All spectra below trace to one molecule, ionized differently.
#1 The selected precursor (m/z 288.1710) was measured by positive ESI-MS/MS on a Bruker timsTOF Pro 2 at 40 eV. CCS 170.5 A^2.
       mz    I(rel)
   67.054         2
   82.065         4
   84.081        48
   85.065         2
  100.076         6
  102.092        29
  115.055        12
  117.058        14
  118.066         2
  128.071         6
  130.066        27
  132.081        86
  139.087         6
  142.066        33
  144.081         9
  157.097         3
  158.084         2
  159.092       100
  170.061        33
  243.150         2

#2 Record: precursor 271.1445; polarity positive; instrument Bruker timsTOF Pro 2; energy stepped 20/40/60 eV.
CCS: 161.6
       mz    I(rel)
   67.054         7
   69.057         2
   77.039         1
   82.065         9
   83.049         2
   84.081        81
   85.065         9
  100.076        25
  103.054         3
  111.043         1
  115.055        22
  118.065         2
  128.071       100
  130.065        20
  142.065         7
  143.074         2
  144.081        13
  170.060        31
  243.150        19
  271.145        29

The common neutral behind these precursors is 287.1637 from 288.1710 as [M+H]+; 287.1638 from 271.1445 as [M+H-NH3]+.
{"formula": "C16H21N3O2", "fragments": "from the [M+H]+ precursor, 170.061 C11H8NO+; 159.092 C10H11N2+; 142.066 C10H8N+; 132.081 C9H10N+; 84.081 C5H10N+", "smiles": "C(c1c[nH]c2ccccc12)C(N)C(=O)N1CCCC(O)C1"}
